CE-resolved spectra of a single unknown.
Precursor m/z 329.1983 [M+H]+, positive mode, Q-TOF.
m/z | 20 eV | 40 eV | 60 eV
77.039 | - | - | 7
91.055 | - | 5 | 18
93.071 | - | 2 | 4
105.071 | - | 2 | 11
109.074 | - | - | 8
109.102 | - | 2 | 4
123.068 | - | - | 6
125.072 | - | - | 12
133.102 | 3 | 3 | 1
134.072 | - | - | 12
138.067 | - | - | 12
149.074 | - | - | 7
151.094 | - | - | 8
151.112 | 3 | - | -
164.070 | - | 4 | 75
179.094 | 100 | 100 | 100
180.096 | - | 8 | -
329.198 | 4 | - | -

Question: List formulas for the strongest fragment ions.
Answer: 179.094 C8H11N4O+, 134.072 C7H8N3+, 105.071 C8H9+, 91.055 C7H7+
Question: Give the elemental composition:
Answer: C18H24N4O2
Question: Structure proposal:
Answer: C=CC1(CC(=O)Nc2n[nH]c3cc(C)n(C)c(=O)c23)CCCCC1
